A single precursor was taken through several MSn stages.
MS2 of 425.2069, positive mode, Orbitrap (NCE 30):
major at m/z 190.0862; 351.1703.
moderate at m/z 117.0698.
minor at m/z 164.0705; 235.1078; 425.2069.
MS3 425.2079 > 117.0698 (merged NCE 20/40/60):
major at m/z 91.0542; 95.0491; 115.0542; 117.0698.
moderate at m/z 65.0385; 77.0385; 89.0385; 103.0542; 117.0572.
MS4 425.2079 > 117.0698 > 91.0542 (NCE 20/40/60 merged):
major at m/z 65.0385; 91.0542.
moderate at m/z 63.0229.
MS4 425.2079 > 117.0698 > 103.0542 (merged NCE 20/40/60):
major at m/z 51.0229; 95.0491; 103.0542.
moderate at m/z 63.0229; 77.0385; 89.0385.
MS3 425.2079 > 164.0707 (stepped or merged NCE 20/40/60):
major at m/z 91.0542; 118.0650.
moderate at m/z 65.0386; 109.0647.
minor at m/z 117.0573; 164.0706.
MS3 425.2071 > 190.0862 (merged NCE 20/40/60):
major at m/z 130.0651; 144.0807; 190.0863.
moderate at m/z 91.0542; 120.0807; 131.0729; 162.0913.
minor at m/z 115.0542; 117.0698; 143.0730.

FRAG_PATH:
C24H29N2O5+ -(C15H20N2O5)-> C9H9+ -(C2H2)-> C7H7+
C24H29N2O5+ -(C15H20N2O5)-> C9H9+ -(CH2)-> C8H7+
C24H29N2O5+ -(C15H19NO3)-> C9H10NO2+
C24H29N2O5+ -(C13H17NO3)-> C11H12NO2+
{"adduct": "[M+H]+", "formula": "C24H28N2O5", "smiles": "CCOC(=O)C(CCc1ccccc1)NC1CCc2ccccc2N(CC(=O)O)C1=O", "name": "benazepril"}
